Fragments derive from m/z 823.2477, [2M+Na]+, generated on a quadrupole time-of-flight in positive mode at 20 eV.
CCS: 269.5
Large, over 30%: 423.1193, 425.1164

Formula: C20H21ClN4O3
